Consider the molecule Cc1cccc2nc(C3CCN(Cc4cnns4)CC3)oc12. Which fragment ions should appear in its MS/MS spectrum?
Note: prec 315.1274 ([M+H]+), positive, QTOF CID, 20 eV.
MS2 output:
154.0689	999
165.0608	60
215.1181	92	C13H15N2O+
217.1345	101	C13H17N2O+
229.1340	269	C14H17N2O+
254.1418	105
287.1218	771
315.1280	82	C16H19N4OS+
Collision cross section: 175.1
